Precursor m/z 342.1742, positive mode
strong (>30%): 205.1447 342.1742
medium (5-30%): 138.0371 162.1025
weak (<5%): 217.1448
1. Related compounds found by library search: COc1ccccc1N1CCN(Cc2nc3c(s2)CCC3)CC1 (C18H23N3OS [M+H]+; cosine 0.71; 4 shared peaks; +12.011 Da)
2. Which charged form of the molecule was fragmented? [M+H]+
3. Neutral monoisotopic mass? 341.1674
4. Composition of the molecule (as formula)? C18H23N5S
5. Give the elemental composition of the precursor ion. C18H24N5S+
6. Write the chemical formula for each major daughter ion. 205.1447 C11H17N4+; 162.1025 C9H12N3+; 138.0371 C7H8NS+
7. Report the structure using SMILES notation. c1cc(N2CCN(Cc3nc4c(s3)CCC4)CC2)nnc1C1CC1
8. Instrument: Orbitrap ID-X
9. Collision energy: NCE 20%
